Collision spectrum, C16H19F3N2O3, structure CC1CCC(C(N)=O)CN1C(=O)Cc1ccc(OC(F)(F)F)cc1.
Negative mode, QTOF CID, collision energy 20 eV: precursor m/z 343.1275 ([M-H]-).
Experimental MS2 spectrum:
141.105 29 "C7H13N2O-"; 141.109 6; 201.017 100 "C9H4F3O2-"; 343.126 14
